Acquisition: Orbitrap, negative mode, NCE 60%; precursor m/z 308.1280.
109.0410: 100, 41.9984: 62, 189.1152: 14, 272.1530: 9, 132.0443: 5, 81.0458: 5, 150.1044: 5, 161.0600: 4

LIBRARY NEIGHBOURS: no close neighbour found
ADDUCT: [M+Cl]-
CANDIDATE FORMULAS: C14H27NS2 (+0.4 ppm), C14H19N5O (-1.3 ppm), C6H21ClFN9 (-2.4 ppm), C9H19F4N5 (+3.4 ppm), C13H23NO5 (+3.6 ppm)
FORMULA: C14H19N5O
FRAGMENTS: 150.1044 C8H12N3-, 109.0410 C5H5N2O-, 81.0458 C4H5N2-, 41.9984 CNO-
SMILES: n1cnc(NCc2nc(C)cc(=O)[nH]2)cc1CC(C)C
